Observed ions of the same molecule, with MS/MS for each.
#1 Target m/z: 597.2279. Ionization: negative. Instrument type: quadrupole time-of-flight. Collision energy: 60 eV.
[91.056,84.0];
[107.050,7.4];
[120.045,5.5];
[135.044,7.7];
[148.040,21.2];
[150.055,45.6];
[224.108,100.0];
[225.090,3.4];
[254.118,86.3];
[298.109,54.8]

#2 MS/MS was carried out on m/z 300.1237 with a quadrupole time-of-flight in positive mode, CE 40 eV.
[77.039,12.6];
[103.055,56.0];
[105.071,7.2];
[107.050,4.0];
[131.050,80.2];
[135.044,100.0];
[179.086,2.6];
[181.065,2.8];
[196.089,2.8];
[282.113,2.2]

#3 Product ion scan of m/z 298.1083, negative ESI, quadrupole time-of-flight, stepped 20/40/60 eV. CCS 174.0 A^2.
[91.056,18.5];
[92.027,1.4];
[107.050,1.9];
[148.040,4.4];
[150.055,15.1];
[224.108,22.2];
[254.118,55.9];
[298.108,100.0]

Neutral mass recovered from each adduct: 299.1176 from 597.2279 as [2M-H]-; 299.1164 from 300.1237 as [M+H]+; 299.1156 from 298.1083 as [M-H]-.
Molecular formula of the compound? C17H17NO4
Exercise: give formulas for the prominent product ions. from the [2M-H]- precursor, 298.109 C17H16NO4-; 254.118 C16H16NO2-; 224.108 C15H14NO-; 150.055 C8H8NO2-; 91.056 C7H7-
What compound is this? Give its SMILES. COc1ccc(C(=O)NCCc2cccc(C(=O)O)c2)cc1
So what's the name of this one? 3-{2-[(4-methoxyphenyl)formamido]ethyl}benzoic acid
